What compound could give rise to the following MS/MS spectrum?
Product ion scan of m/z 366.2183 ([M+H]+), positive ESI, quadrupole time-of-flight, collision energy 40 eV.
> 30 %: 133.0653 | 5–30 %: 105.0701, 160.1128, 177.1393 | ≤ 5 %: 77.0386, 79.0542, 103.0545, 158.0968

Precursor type [M+H]+; M(neutral) = 366.2183 - 1.0073 = 365.2110 Da.
Taking C22H27N3O2 from the 35 candidates at 10 ppm (+1.9 ppm error, RDBE 11).
Top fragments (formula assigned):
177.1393 C11H17N2+, loss of C11H11NO2
160.1128 C11H14N+, loss of C11H14N2O2
158.0968 C11H12N+, loss of C11H16N2O2
133.0653 C9H9O+, loss of C13H19N3O
105.0701 C8H9+, loss of C14H19N3O2
Which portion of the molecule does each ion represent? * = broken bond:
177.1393 *NCC1CCN(c2ccccc2)C1
160.1128 *CC1CCN(c2ccccc2)C1
158.0968 *CC1CCN(c2ccccc2)C1
133.0653 *C(=O)c1cc(C)cc(C)c1
Verdict: 2-[(3,5-dimethylphenyl)formamido]-N-[(1-phenylpyrrolidin-3-yl)methyl]acetamide, formula C22H27N3O2, SMILES Cc1cc(C)cc(C(=O)NCC(=O)NCC2CCN(c3ccccc3)C2)c1.
